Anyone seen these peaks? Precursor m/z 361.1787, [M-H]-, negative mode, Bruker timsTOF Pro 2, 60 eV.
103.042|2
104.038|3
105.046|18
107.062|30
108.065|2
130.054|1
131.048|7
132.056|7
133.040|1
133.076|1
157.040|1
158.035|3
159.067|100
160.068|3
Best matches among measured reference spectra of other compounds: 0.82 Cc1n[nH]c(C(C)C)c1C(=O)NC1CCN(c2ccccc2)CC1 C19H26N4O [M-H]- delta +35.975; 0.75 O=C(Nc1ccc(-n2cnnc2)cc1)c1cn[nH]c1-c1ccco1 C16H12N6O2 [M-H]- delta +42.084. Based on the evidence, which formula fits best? C20H22N6O. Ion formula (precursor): C20H21N6O-. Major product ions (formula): 159.067 C8H7N4-, 107.062 C6H7N2-, 105.046 C6H5N2-. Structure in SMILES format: Cc1ccc(N2CCC(C(=O)Nc3ccc(-n4nccn4)cc3)CC2)nc1.
